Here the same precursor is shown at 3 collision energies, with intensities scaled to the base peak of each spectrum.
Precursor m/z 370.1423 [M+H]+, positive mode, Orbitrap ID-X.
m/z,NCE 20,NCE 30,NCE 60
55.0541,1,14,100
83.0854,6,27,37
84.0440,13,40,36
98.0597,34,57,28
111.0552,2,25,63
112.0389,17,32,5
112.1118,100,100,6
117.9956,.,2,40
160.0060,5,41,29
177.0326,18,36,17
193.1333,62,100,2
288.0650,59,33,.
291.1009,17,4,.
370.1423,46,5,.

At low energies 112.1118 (C7H14N+) dominates the spectrum; 55.0541 (C4H7+) does so at high energies.
1. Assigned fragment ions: 288.0650 C10H14N3O5S+; 193.1333 C11H17N2O+; 177.0326 C5H9N2O3S+; 160.0060 C5H6NO3S+; 117.9956 C3H4NO2S+; 112.1118 C7H14N+; 112.0389 C5H6NO2+; 111.0552 C5H7N2O+
2. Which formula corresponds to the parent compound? C16H23N3O5S
3. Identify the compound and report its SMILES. Cc1noc(C)c1S(=O)(=O)NC(=O)C1CC(=O)N(C2CCCCC2)C1
